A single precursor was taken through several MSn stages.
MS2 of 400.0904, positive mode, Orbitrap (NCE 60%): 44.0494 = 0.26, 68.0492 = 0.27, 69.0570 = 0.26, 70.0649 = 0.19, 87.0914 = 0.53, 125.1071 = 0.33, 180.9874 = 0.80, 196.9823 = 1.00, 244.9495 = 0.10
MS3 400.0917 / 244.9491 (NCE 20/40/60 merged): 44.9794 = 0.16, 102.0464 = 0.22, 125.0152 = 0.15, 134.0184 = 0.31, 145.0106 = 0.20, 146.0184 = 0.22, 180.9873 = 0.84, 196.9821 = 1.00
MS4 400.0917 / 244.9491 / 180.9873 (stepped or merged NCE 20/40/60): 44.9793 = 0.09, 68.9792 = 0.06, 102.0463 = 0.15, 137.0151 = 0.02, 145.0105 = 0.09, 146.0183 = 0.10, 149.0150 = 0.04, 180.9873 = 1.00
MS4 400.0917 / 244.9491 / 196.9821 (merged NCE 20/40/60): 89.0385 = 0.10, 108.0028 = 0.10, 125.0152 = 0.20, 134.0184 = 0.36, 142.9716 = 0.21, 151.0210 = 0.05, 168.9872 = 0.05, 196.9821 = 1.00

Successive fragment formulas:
C17H23ClN3O2S2+, minus C8H17N3 gives C9H6ClO2S2+, minus O2S gives C9H6ClS+
C17H23ClN3O2S2+, minus C8H17N3 gives C9H6ClO2S2+, minus OS gives C9H6ClOS+
{"adduct": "[M+H]+", "formula": "C17H22ClN3O2S2", "smiles": "Cc1sc2ccc(Cl)cc2c1S(=O)(=O)N1CCC(N2CCNCC2)C1", "name": "1-{1-[(5-chloro-2-methyl-1-benzothiophen-3-yl)sulfonyl]pyrrolidin-3-yl}piperazine"}
